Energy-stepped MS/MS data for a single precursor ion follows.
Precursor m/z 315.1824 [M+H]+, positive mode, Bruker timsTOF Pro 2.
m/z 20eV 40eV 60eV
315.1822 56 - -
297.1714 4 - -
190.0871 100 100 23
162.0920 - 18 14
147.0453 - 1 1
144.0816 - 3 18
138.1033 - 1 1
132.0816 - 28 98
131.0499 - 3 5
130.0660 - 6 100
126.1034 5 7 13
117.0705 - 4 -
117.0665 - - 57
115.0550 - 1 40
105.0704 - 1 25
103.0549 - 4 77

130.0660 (C9H8N+) becomes the base peak at high energy, while 190.0871 (C11H12NO2+) holds that role at low energy.
{"fragments": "190.0871 C11H12NO2+, 162.0920 C10H12NO+, 144.0816 C10H10N+, 132.0816 C9H10N+, 130.0660 C9H8N+, 126.1034 C6H12N3+, 115.0550 C9H7+, 105.0704 C8H9+", "formula": "C17H22N4O2", "smiles": "CC(C)c1nnc(CN2Cc3ccccc3C(C(=O)O)C2)n1C"}
